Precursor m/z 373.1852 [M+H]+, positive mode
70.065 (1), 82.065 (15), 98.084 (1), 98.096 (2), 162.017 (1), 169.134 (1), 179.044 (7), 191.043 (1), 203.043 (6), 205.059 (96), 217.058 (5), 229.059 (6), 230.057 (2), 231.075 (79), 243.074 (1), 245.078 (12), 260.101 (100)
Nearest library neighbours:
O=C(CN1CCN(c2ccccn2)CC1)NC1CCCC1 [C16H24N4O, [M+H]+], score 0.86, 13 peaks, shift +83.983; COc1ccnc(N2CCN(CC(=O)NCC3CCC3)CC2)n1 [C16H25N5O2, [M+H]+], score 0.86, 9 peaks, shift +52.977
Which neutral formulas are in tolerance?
C12H29N4O7P (+1.4 ppm), C17H23F3N4O2 (+1.6 ppm), C16H31Cl2FN2O2 (+8.8 ppm), C17H29N2O5P (-9.4 ppm); 73 CHNOPSFCl formulas within 10 ppm
Neutral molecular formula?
C17H23F3N4O2
Molecular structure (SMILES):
O=C(CN1CCN(c2ccc(OC(F)(F)F)cn2)CC1)N1CCCCC1
Can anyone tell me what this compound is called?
1-(piperidin-1-yl)-2-{4-[5-(trifluoromethoxy)pyridin-2-yl]piperazin-1-yl}ethan-1-one
MS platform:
Bruker timsTOF Pro 2
Which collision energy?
40 eV
Collision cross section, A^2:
192.3
